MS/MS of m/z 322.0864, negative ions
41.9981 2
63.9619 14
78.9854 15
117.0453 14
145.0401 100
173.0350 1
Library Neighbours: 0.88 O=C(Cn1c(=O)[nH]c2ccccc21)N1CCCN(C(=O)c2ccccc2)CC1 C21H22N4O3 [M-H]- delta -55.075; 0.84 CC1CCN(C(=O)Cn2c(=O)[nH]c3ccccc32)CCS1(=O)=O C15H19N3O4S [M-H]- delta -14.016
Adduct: [M-H]-
Neutral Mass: 323.0940
Formula: C14H17N3O4S
Fragments: 145.0401 C8H5N2O-; 117.0453 C7H5N2-; 78.9854 CH3O2S-; 63.9619 O2S-
Smiles: CS(=O)(=O)C1CCN(C(=O)Cn2c(=O)[nH]c3ccccc32)C1
Instrument: Orbitrap ID-X
Collision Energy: NCE 60%
